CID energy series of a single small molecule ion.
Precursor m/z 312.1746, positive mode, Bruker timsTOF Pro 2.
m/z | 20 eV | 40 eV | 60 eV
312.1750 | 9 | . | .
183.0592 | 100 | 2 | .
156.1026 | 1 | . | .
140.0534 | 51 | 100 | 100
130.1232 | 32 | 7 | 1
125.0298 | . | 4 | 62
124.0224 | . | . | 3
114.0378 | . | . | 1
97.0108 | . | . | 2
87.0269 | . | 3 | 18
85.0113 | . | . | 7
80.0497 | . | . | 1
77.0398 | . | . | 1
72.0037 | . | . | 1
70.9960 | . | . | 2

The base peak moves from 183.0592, C8H11N2OS+, at the lowest energy to 140.0534, C7H10NS+, at the highest.
{"adduct": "[M+H]+", "formula": "C15H25N3O2S", "smiles": "CCc1cnc(C(C)NC(=O)N2CCOC(C)(CC)C2)s1", "name": "2-ethyl-N-[1-(5-ethyl-1,3-thiazol-2-yl)ethyl]-2-methylmorpholine-4-carboxamide"}
